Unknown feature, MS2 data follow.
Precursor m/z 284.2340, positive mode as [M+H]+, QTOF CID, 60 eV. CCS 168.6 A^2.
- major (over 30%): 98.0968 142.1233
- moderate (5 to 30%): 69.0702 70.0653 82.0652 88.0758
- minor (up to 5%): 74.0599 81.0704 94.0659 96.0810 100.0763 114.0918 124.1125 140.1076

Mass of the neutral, [M+H]+ basis: 284.2340 - 1.0073 = 283.2267 Da
A 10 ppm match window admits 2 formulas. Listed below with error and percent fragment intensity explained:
C15H29N3O2 +2.6 ppm, 98%
C8H26FN9O +8.1 ppm, 3%
Best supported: C15H29N3O2, mass error +2.6 ppm, RDBE 3.
Peak-by-peak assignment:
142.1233 C8H16NO+, loss of C7H14N2O
124.1125 C8H14N+, loss of C7H16N2O2
98.0968 C6H12N+, loss of C9H18N2O2
88.0758 C4H10NO+, loss of C11H20N2O
82.0652 C5H8N+, loss of C10H22N2O2
70.0653 C4H8N+, loss of C11H22N2O2
69.0702 C5H9+, loss of C10H21N3O2
Annotation: CN(CC(=O)NCC1CC1)CC1CCN(CCO)CC1, C15H29N3O2
